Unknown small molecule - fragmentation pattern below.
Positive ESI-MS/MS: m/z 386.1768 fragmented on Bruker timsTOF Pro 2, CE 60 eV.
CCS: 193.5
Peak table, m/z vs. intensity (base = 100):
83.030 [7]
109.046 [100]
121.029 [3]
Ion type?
[M+H]+
Which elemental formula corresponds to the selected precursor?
C22H25FNO4+
For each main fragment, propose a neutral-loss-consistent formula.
109.046 C7H6F+
What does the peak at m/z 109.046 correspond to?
C7H6F+
Characteristic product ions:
109.046 = fluorobenzyl
What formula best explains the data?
C22H24FNO4
Calc. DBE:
11
List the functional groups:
ester; amide; benzene ring; aryl fluoride
What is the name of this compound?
1-(cyclopentylcarbamoyl)ethyl 2-[(4-fluorophenyl)methoxy]benzoate
Propose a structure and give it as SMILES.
CC(OC(=O)c1ccccc1OCc1ccc(F)cc1)C(=O)NC1CCCC1
